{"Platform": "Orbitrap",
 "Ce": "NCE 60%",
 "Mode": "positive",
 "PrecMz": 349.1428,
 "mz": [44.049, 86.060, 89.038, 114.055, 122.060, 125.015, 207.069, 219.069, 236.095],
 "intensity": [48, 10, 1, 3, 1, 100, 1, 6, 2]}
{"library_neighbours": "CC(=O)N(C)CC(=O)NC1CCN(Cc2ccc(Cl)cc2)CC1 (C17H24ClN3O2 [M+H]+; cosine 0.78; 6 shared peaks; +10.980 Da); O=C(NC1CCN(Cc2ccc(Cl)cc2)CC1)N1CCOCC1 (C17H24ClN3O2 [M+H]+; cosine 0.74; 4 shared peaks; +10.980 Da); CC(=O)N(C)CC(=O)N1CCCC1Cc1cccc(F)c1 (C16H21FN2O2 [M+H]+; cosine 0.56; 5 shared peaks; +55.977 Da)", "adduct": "[M+H]+", "formula": "C17H21ClN4O2", "precursor_ion": "C17H22ClN4O2+", "smiles": "CC(=O)N(C)CC(=O)NCCc1cn(Cc2ccc(Cl)cc2)cn1"}
